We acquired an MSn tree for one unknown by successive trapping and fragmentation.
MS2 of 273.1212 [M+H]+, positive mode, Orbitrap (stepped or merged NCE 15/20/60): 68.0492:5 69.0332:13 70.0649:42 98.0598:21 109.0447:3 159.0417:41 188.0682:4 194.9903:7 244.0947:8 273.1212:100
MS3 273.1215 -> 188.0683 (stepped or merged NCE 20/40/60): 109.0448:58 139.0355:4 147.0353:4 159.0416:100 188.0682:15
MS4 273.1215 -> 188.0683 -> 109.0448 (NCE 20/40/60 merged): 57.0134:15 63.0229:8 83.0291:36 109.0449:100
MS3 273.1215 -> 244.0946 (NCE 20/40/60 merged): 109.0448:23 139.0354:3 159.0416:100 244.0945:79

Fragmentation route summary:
C13H16F3N2O+ -(C4H7NO)-> C9H9F3N+ -(C2H3F2N)-> C7H6F+
C13H16F3N2O+ -(CH3N)-> C12H13F3NO+
Neutral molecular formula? C13H15F3N2O. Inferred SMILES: O=C(NCc1cccc(C(F)(F)F)c1)C1CCNC1.
